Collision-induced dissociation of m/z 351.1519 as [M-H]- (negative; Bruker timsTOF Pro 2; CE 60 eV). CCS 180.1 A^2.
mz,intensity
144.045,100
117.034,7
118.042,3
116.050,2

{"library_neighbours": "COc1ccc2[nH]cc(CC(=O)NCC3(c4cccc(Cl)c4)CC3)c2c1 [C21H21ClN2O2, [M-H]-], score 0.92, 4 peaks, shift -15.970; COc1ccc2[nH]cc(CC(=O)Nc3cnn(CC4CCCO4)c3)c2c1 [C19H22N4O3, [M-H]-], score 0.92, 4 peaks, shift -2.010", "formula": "C21H21FN2O2", "smiles": "COc1ccc2[nH]cc(CC(=O)NCC3(c4ccccc4F)CC3)c2c1"}
